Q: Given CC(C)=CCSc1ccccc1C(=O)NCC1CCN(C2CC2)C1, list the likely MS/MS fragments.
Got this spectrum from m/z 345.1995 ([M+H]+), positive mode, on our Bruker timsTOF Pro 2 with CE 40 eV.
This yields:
m/z=137.006; i=100 | m/z=141.139; i=28 | m/z=110.097; i=24 | m/z=277.138; i=24 | m/z=124.112; i=23 | m/z=112.112; i=14 | m/z=122.097; i=13 | m/z=69.070; i=10
Ion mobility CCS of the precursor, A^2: 182.7
